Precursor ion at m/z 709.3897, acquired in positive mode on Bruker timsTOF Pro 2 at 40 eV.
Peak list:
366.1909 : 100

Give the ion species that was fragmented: [2M+Na]+
Calculate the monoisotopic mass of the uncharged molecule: 343.2008
What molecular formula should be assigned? C18H25N5O2
